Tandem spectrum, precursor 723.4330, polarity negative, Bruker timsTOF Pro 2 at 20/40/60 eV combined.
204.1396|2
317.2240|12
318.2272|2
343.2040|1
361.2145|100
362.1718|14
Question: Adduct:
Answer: [2M-H]-
Question: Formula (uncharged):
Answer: C20H30N2O4
Question: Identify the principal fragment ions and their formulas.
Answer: 361.2145 C20H29N2O4-; 317.2240 C19H29N2O2-
Question: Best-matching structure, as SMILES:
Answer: CC1CN(Cc2ccc(C(=O)NC(C)(C)CCC(=O)O)cc2)CC(C)O1
